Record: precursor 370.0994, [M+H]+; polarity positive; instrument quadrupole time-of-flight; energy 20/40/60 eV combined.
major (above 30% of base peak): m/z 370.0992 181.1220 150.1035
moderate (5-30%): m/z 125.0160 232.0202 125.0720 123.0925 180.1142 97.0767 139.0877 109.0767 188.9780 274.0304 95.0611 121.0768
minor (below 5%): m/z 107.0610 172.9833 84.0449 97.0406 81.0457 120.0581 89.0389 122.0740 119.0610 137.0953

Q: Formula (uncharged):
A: C16H20ClN3O3S
Q: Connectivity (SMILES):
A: CCn1cc(C2CN(S(=O)(=O)c3cccc(C)c3Cl)CCO2)cn1
Q: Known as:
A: 4-(2-chloro-3-methylbenzenesulfonyl)-2-(1-ethyl-1H-pyrazol-4-yl)morpholine
